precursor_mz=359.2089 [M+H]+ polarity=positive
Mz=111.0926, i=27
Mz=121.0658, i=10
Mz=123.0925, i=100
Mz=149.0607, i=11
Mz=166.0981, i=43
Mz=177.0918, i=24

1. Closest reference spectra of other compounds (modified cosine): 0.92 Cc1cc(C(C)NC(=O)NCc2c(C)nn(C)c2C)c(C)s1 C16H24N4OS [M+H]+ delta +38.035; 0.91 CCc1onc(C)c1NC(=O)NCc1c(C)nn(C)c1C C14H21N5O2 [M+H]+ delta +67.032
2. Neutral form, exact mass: 358.2005
3. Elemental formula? C19H26N4O3
4. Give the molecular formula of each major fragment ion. 177.0918 C11H13O2+, 166.0981 C8H12N3O+, 149.0607 C9H9O2+, 123.0925 C7H11N2+, 121.0658 C8H9O+, 111.0926 C6H11N2+
5. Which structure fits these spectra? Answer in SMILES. CCOc1ccc2c(c1)C(NC(=O)NCc1c(C)nn(C)c1C)CCO2
6. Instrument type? Bruker timsTOF Pro 2
7. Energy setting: 40 eV
8. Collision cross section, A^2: 176.9
